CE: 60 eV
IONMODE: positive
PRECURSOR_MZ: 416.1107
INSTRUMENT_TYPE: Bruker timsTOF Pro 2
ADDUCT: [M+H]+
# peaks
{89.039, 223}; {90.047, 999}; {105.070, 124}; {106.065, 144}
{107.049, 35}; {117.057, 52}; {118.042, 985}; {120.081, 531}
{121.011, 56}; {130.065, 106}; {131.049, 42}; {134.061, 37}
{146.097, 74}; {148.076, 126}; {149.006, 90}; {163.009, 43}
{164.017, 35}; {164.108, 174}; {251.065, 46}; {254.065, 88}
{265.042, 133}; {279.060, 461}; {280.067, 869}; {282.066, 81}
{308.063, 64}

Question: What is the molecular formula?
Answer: C20H21N3O3S2
Question: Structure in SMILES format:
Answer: O=C(NCCCO)c1ccc(CSc2nc3sc4c(c3c(=O)[nH]2)CCC4)cc1
